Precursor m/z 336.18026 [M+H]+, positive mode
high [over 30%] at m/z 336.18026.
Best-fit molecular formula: C18H25NO5. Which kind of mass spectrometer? Orbitrap ID-X. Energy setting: NCE 20%.
